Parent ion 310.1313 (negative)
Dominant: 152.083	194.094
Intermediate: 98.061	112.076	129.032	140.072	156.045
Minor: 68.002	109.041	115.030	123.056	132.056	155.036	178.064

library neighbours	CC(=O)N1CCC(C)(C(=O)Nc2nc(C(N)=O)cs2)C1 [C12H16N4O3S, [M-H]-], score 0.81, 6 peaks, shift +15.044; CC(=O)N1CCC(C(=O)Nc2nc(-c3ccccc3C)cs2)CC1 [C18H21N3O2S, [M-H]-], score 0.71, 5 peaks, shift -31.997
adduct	[M-H]-
candidate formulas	C16H17N5O2 (+1.1 ppm), C11H20F3N5S (-1.8 ppm), C15H22ClN3O2 (-4.8 ppm); 27 CHNOPSFCl formulas within 10 ppm
formula	C16H17N5O2
fragments	194.094 C9H12N3O2-; 152.083 C7H10N3O-; 112.076 C6H10NO-
smiles	CC(=O)N1CCC(C)(c2nc(-c3nccc4[nH]ccc34)no2)C1
instrument	Bruker timsTOF Pro 2
collision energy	60 eV
ccs	182.1
